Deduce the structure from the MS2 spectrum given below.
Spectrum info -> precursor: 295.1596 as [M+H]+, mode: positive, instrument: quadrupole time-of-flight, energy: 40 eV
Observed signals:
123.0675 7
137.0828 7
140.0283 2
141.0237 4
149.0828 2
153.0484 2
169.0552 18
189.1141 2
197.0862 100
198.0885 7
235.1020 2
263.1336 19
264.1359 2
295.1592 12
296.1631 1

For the [M+H]+ case the neutral comes to 295.1596 - 1.0073 = 294.1523 Da.
Neutral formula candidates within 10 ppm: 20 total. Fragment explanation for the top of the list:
C12H27N2O2PS -2.6 ppm, 93%
C14H22N4OS +3.0 ppm, 94%
C13H27ClN2OS -3.2 ppm, 93%
C13H24ClFN2O2 +4.4 ppm, 94%
C12H24FN2O3P +5.0 ppm, 94%
Fragment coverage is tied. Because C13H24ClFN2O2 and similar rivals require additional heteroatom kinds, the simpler C14H22N4OS is chosen (+3.0 ppm; RDBE 6).
Assigned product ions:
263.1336 C13H19N4S+, loss of methanol (CH4O)
197.0862 C8H13N4S+, loss of C6H10O
169.0552 C6H9N4S+, loss of C8H14O
137.0828 C6H9N4+, loss of C8H14OS
123.0675 C5H7N4+, loss of C9H16OS
Q: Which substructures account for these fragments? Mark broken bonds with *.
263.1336 *C1CCC(Nc2cc(N3CCSCC3)ncn2)C1
197.0862 *Nc1cc(N2CCSCC2)ncn1
The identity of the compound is COC1CCC(Nc2cc(N3CCSCC3)ncn2)C1, formula C14H22N4OS.
The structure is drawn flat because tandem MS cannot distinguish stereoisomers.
